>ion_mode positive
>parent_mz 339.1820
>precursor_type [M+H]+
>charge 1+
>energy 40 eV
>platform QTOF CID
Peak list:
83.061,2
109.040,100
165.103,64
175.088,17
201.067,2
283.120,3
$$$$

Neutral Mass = 338.1743
Candidate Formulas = C19H22N4O2 (+1.3 ppm), C11H23F5N4O2 (+1.8 ppm), C18H26O6 (+5.3 ppm), C15H18N10 (+9.3 ppm); 39 CHNOPSFCl formulas within 10 ppm
Formula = C19H22N4O2
Precursor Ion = C19H23N4O2+
Fragments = 175.088 C10H11N2O+, 165.103 C9H13N2O+, 109.040 C5H5N2O+
Smiles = Cc1c(NC(=O)c2cnn(CC(C)C)c2C)cccc1-c1ncco1
